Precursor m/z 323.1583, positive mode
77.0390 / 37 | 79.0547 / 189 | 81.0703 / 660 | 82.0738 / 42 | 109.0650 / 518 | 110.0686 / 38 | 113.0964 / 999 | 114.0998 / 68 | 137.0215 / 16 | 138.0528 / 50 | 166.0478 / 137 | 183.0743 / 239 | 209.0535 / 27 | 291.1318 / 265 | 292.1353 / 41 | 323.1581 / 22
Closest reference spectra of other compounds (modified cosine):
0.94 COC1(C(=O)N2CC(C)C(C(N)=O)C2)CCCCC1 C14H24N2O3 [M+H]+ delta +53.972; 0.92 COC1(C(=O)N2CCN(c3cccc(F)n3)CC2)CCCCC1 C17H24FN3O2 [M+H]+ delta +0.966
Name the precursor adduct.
[M+H]+
Theoretical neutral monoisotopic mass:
322.1504
Possible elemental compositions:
C11H22F4N2O4 (-1.7 ppm), C14H21F3N2O3 (+1.9 ppm), C18H24FO2P (+3.8 ppm), C14H24F2N2O2S (-5.1 ppm), C9H19F5N6O (-9.4 ppm); 40 CHNOPSFCl formulas within 10 ppm
Elemental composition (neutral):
C14H21F3N2O3
Q: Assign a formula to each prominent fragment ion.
291.1318 C13H18F3N2O2+, 183.0743 C6H10F3N2O+, 113.0964 C7H13O+, 109.0650 C7H9O+, 81.0703 C6H9+
Can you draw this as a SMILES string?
O=C(N1CC(C(N)=O)C(C(F)(F)F)C1)C1(OC)CCCCC1
Instrument:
Bruker timsTOF Pro 2
Which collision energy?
20/40/60 eV combined
Collision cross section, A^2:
167.0
